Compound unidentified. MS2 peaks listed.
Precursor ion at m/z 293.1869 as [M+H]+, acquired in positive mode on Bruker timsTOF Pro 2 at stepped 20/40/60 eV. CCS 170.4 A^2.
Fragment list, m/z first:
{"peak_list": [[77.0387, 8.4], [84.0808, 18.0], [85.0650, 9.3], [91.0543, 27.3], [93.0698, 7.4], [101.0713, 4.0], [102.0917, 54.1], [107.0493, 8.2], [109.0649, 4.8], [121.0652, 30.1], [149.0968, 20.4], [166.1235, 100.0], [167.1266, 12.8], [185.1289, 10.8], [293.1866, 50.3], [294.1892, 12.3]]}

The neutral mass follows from [M+H]+ as 293.1869 - 1.0073 = 292.1796 Da.
Accurate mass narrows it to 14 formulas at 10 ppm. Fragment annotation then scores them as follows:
C16H24N2O3 +3.2 ppm, 92%
C10H25N6O2P +6.7 ppm, 64%
C9H21FN8O2 +8.5 ppm, 70%
C11H22F2N6O -9.2 ppm, 60%
With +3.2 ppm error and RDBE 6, C16H24N2O3 fits the fragments better than the alternatives.
Fragment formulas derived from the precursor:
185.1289 C9H17N2O2+, loss of C7H8O
166.1235 C10H16NO+, loss of C6H9NO2
149.0968 C10H13O+, loss of C6H12N2O2
121.0652 C8H9O+, loss of C8H16N2O2
102.0917 C5H12NO+, loss of C11H13NO2
91.0543 C7H7+, loss of C9H18N2O3
85.0650 C5H9O+, loss of C11H16N2O2
84.0808 C5H10N+, loss of C11H15NO3
77.0387 C6H5+, loss of C10H20N2O3; phenyl
Assign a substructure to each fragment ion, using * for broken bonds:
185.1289 *CC(C)NC(=O)NC1CCOC1C
166.1235 *NC(C)COc1ccc(C)cc1
149.0968 *C(C)COc1ccc(C)cc1
121.0652 *COc1ccc(C)cc1
Compound: Cc1ccc(OCC(C)NC(=O)NC2CCOC2C)cc1; Formula: C16H24N2O3
